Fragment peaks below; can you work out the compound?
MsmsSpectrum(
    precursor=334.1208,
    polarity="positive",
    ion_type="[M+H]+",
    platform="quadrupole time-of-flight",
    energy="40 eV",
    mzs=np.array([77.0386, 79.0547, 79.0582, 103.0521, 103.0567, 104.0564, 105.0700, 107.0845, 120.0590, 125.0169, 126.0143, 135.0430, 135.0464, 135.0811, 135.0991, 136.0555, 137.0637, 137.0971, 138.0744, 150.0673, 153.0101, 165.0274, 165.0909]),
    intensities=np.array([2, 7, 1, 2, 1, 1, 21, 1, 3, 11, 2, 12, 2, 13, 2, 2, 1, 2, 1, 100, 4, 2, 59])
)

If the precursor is [M+H]+, then M = 334.1208 - 1.0073 = 333.1135 Da.
Mass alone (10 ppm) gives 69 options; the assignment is C16H19N3O3S, error -3.6 ppm, RDBE 9.
Breaking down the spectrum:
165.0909 C10H13O2+, loss of C6H7N3OS
153.0101 C6H5N2OS+, loss of C10H15NO2
135.0811 C9H11O+, loss of C7H9N3O2S
135.0430 C8H7O2+, loss of C8H13N3OS
125.0169 C5H5N2S+, loss of C11H15NO3
105.0700 C8H9+, loss of C8H11N3O3S
79.0547 C6H7+, loss of C10H13N3O3S
Which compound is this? N-[1-(2,5-dimethoxyphenyl)ethyl]-2-(pyrimidin-2-ylsulfanyl)acetamide, C16H19N3O3S, SMILES COc1ccc(OC)c(C(C)NC(=O)CSc2ncccn2)c1.
